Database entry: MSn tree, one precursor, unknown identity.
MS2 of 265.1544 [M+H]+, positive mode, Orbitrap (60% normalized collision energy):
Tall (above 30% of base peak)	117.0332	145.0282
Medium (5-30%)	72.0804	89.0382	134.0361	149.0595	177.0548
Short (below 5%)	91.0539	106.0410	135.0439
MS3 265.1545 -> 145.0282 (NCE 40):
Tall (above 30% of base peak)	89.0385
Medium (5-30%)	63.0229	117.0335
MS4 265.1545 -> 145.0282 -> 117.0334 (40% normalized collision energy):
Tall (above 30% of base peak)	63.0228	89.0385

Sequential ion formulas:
C14H21N2O3+ -(C5H16N2O)-> C9H5O2+ -(CO)-> C8H5O+
1. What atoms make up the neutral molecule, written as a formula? C14H20N2O3
2. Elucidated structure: COc1cc(C=CC(=O)NCCCCN)ccc1O
3. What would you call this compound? Feruloylputrescine
